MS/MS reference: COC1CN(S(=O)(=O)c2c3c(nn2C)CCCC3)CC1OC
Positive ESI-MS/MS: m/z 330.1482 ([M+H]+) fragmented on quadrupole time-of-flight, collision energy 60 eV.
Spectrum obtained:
137.108 22 C8H13N2+
135.092 100 C8H11N2+
121.077 66 C7H9N2+
108.081 15
108.069 47 C6H8N2+
107.061 61 C6H7N2+
95.064 41
94.066 37
93.045 34 C5H5N2+
83.037 20 C4H5NO+
81.058 18 C5H7N+
